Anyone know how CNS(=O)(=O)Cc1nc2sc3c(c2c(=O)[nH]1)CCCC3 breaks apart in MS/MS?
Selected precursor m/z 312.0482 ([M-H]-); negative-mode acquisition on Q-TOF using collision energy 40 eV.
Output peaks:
strong (>30%): 191.028 [C9H7N2OS-] 219.060 [C11H11N2OS-]
medium (5-30%): 233.039
weak (<5%): 234.071
